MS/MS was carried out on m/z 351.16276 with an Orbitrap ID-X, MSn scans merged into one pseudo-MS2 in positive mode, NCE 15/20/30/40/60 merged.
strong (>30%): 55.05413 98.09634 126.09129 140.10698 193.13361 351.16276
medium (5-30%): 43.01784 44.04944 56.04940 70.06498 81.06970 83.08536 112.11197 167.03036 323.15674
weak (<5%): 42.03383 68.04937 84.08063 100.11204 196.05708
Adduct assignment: [M+H]+. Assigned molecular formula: C17H20F2N4O2. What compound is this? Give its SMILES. CC1CCCCN1C(=O)Cn1cc(COc2cc(F)cc(F)c2)nn1.
